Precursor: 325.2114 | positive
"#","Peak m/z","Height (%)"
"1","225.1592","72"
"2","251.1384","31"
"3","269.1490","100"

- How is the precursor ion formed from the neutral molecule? [M+H]+
- Possible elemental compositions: C11H29N6O3P (+0.8 ppm), C15H30F2N2OS (-1.8 ppm), C18H29FN2S (+1.8 ppm), C17H28N2O4 (-2.4 ppm), C16H31F2O2P (+3.5 ppm); 10 CHNOPSFCl formulas within 5 ppm
- Molecular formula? C17H28N2O4
- Annotated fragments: 269.1490 C13H21N2O4+, 251.1384 C13H19N2O3+, 225.1592 C12H21N2O2+
- In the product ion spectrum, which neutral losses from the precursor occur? C4H8 (butene) to 269.1490, C5H8O2 (a Boc group, as isobutene + CO2) to 225.1592
- What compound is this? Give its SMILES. CC(C)(C)OC(=O)N1CCCC(C(=O)N2CC3COCC3C2)C1
- Instrument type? Orbitrap ID-X
- Energy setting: 20% (normalized)
